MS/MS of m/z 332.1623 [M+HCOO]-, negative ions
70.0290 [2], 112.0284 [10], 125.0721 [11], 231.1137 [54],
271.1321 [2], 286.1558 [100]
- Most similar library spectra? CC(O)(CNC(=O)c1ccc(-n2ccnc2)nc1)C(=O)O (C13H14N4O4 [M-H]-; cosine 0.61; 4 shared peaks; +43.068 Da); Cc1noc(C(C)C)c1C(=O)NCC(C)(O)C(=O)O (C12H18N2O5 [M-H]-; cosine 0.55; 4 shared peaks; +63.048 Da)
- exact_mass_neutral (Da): 287.1634
- Provide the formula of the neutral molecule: C16H21N3O2
- Enter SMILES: CCc1noc(C)c1NC(=O)NC(C)(C)c1ccccc1
- Which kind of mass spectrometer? Bruker timsTOF Pro 2
- Collision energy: 20 eV
- CCS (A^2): 179.9
